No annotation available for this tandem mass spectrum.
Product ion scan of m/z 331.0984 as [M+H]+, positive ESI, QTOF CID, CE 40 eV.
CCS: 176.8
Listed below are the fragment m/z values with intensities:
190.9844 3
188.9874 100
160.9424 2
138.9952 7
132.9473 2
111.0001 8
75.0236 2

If [M+H]+ is correct, the neutral compound is 331.0984 - 1.0073 = 330.0911 Da.
Candidate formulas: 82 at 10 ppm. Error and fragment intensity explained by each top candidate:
C11H15FN6O3S +0.3 ppm, 97%
C15H20Cl2N2O2 +2.8 ppm, 98%
C14H20ClN2O3P +3.4 ppm, 98%
Result: C15H20Cl2N2O2 (+2.8 ppm, RDBE 6). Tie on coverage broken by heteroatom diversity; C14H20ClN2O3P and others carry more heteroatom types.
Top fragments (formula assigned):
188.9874 C8H7Cl2O+, loss of C7H14N2O
138.9952 C7H4ClO+, loss of C8H17ClN2O
111.0001 C6H4Cl+, loss of C9H17ClN2O2
It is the C15H20Cl2N2O2 compound drawn as C1CC(NCc2cc(Cl)c(OC)cc2Cl)CCN1C(C)=O.
